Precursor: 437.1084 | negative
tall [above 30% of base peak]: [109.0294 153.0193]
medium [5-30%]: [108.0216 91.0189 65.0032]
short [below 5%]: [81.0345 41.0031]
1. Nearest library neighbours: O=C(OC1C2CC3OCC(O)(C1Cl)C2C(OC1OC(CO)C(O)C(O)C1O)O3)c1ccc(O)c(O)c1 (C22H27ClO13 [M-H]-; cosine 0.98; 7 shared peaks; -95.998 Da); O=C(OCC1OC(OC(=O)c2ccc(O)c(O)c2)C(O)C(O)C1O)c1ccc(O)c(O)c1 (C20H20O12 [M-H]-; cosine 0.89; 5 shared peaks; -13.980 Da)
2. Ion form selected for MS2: [M-H]-
3. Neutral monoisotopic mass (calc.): 438.1162
4. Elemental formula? C20H22O11
5. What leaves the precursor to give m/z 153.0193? C13H16O7
6. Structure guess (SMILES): O=C(OCc1ccc(OC2OC(CO)C(O)C(O)C2O)c(O)c1)c1ccc(O)c(O)c1
7. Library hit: Oreganol
8. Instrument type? Orbitrap ID-X, MSn scans merged into one pseudo-MS2
9. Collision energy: NCE 20/30/40/60 merged
